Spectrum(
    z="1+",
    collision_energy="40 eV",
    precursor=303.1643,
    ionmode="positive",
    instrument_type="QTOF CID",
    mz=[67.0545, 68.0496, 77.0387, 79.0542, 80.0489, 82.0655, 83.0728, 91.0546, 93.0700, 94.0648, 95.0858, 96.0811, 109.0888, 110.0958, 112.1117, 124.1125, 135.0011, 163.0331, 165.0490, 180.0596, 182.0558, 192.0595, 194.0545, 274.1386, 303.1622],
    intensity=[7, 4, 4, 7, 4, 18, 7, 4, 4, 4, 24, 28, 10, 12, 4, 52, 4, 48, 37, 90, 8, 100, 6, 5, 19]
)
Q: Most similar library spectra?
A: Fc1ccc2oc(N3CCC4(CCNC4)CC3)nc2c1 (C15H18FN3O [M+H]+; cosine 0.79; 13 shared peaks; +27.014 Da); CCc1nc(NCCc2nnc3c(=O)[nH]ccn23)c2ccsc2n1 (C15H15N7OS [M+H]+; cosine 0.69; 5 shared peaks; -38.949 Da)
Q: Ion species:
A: [M+H]+
Q: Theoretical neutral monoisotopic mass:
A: 302.1565
Q: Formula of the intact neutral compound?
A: C16H22N4S
Q: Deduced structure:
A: C1CNCC1(CNc1nc(CC)nc2sccc12)C1CC1
